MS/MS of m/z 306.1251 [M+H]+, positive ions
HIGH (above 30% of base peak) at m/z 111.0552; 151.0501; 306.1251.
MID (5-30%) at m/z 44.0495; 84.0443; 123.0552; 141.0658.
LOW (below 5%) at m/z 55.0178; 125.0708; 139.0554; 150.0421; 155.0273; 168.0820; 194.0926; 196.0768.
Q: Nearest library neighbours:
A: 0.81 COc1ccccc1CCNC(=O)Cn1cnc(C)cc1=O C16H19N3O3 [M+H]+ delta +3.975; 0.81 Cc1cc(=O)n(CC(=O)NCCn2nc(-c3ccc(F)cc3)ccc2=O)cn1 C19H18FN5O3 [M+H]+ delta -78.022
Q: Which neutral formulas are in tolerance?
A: C15H16FN3O3 (+0.8 ppm), C12H21Cl2N5 (+1.4 ppm), C9H17FN7O2P (+4.2 ppm), C13H21FNO4P (-4.6 ppm); 20 CHNOPSFCl formulas within 5 ppm
Q: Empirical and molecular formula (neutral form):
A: C15H16FN3O3
Q: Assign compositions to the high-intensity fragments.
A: 151.0501 C7H7N2O2+, 123.0552 C6H7N2O+, 111.0552 C5H7N2O+, 84.0443 C4H6NO+, 55.0178 C3H3O+, 44.0495 C2H6N+
Q: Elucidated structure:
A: C(CNC(=O)Cn1cnc(C)cc1=O)Oc1ccc(F)cc1
Q: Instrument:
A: Orbitrap ID-X
Q: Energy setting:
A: NCE 30
